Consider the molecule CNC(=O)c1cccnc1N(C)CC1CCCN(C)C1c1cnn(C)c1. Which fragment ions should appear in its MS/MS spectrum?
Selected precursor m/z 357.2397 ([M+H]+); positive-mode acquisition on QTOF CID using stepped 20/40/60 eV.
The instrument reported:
78.0343 4 C5H4N+
80.0499 4 C5H6N+
92.0500 6 C6H6N+
95.0607 5 C5H7N2+
107.0615 5 C6H7N2+
108.0448 18 C6H6NO+
135.0557 95 C7H7N2O+
137.0713 18 C7H9N2O+
178.0979 100 C9H12N3O+
192.1499 16 C11H18N3+
357.2398 14 C19H29N6O+
CCS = 182.5
